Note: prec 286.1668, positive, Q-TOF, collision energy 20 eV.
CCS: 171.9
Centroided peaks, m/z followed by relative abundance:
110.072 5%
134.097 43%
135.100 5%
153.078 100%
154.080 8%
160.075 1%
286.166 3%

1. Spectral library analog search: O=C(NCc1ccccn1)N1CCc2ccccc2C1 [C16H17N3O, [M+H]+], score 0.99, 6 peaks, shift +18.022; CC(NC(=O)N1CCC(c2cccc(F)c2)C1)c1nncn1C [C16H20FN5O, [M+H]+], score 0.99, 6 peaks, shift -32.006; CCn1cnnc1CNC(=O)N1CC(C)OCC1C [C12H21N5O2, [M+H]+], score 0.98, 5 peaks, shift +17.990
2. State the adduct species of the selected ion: [M+H]+
3. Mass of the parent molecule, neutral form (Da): 285.1590
4. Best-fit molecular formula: C15H19N5O
5. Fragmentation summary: 153.078 C6H9N4O+, 134.097 C9H12N+, 110.072 C5H8N3+
6. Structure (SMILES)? CCn1cnnc1CNC(=O)N1CCc2ccccc2C1
